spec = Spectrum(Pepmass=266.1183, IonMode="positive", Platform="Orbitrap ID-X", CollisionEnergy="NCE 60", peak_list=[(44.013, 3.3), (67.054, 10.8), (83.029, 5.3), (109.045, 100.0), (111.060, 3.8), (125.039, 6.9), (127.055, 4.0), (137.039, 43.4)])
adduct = [M+H]+
formula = C14H16FNO3
smiles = Cc1ccc(F)cc1C(=O)NC1CCC(C(=O)O)C1
